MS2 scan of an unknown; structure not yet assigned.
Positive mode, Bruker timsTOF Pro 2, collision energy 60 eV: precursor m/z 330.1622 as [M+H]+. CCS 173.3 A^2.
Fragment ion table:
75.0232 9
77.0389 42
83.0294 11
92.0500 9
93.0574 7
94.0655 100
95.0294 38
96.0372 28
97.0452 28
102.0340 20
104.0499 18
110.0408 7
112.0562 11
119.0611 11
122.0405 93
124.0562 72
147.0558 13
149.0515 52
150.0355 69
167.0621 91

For [M+H]+ the neutral molecule weighs 330.1622 - 1.0073 = 329.1549.
Elemental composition C18H20FN3O2 (+2.9 ppm, RDBE 10), picked from 41 formulas within 10 ppm.
Can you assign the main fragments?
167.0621 C8H8FN2O+, loss of C10H13NO
150.0355 C8H5FNO+, loss of C10H16N2O
124.0562 C7H7FN+, loss of C11H14N2O2
122.0405 C7H5FN+, loss of C11H16N2O2
94.0655 C6H8N+, loss of C12H13FN2O2
It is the C18H20FN3O2 compound drawn as CC(C)N(C(=O)CNc1ccc(F)c(C(N)=O)c1)c1ccccc1.
